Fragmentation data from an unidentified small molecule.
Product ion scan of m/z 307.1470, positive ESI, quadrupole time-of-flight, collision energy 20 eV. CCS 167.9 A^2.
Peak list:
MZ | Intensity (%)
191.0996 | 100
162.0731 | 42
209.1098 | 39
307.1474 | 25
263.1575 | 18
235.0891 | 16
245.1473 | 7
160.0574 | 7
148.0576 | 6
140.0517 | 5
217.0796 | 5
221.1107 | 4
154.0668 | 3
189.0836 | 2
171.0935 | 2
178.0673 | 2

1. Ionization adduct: [M+H]+
2. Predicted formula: C13H20F2N2O4
3. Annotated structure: CNC(=O)C(F)(F)C1(O)CCN(C(=O)OCC2CC2)CC1
